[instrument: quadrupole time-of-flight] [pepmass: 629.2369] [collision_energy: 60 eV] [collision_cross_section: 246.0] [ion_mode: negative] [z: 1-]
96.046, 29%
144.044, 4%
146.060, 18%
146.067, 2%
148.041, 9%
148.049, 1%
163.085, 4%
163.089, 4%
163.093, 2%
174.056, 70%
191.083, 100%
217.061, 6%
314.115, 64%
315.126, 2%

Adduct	[2M-H]-
Formula	C16H17N3O4
Fragments	314.115 C16H16N3O4-, 217.061 C11H9N2O3-, 191.083 C10H11N2O2-, 174.056 C10H8NO2-, 148.041 C8H6NO2-, 146.060 C9H8NO-, 144.044 C9H6NO-, 96.046 C5H6NO-
Smiles	CC(NC(=O)NCc1ccco1)c1ccc2c(c1)NC(=O)CO2
Name	3-[(furan-2-yl)methyl]-1-[1-(3-oxo-3,4-dihydro-2H-1,4-benzoxazin-6-yl)ethyl]urea
